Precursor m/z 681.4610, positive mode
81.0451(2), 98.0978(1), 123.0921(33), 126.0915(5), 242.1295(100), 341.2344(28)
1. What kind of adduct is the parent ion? [2M+H]+
2. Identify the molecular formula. C20H28N4O
3. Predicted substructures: amide, aniline nitrogen, benzene ring, piperidine, pyrazole
4. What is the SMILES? CCCn1cc(CNc2ccc(C(=O)N3CCCCC3C)cc2)cn1
5. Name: 4-(2-methylpiperidine-1-carbonyl)-N-[(1-propyl-1H-pyrazol-4-yl)methyl]aniline
6. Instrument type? Bruker timsTOF Pro 2
7. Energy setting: 60 eV
8. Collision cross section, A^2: 270.0
